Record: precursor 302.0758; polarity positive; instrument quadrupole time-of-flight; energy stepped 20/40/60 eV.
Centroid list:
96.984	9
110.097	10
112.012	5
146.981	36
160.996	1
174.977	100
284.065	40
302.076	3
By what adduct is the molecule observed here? [M+H]+
Annotated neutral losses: H2O (water) to 284.065
Formula: C14H14ClF2NO2
Any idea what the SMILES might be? C12(CO)CC1CCCN2C(=O)c1cc(F)c(Cl)cc1F
What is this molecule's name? rac-[(1R,6S)-2-(4-chloro-2,5-difluorobenzoyl)-2-azabicyclo[4.1.0]heptan-1-yl]methanol
